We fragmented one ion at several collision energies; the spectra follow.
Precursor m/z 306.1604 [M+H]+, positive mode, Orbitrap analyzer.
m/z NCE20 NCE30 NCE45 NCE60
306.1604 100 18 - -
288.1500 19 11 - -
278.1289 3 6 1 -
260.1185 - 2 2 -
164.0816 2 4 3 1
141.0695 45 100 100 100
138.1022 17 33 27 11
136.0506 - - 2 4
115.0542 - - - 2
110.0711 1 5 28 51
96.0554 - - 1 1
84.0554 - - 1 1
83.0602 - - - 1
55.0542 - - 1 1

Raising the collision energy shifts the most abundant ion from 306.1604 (C19H20N3O+) to 141.0695 (C11H9+).
Q: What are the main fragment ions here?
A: 288.1500 C19H18N3+, 141.0695 C11H9+, 138.1022 C7H12N3+, 110.0711 C5H8N3+
Q: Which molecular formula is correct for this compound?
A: C19H19N3O
Q: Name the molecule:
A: CDK5 inhibitor 20-223
Q: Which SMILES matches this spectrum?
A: O=C(Cc1ccc2ccccc2c1)Nc1cc(C2CCC2)[nH]n1
